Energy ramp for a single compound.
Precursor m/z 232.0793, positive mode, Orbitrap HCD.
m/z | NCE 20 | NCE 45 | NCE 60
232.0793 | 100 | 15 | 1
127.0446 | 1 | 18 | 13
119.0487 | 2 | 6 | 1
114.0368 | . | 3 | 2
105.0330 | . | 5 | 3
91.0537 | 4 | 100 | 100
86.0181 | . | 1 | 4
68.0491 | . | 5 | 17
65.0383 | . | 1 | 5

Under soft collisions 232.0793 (C13H14NOS+) leads; under hard collisions 91.0537 (C7H7+) leads.
Note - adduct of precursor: [M]+. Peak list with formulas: 127.0446 C6H9NS+; 91.0537 C7H7+. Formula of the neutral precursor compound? C13H14NOS+. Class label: Carbonyl compounds. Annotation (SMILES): Cc1sc[n+](CC(=O)c2ccccc2)c1C. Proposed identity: Alagebrium.
